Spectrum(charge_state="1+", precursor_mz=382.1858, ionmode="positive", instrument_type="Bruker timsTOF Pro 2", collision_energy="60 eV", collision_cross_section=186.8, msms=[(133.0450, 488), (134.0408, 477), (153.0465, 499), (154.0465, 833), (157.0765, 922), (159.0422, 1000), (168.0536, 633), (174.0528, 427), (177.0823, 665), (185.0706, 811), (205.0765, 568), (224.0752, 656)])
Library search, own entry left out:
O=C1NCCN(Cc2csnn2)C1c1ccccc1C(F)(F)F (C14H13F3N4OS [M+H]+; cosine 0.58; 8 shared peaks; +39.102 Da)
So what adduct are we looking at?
[M+H]+
MolecularFormula:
C18H22F3N5O
Which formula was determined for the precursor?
C18H23F3N5O+
Formula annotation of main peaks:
185.0706 C11H9N2O+, 174.0528 C8H7F3N+, 159.0422 C8H6F3+, 157.0765 C10H9N2+, 154.0465 C8H6F2N+
Q: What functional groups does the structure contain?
lactam; tertiary amine; benzene ring; piperazine; trifluoromethyl
Give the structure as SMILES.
CC(C)(C)n1cc(CN2CCNC(=O)C2c2ccccc2C(F)(F)F)nn1
Name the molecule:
4-[(1-tert-butyl-1H-1,2,3-triazol-4-yl)methyl]-3-[2-(trifluoromethyl)phenyl]piperazin-2-one
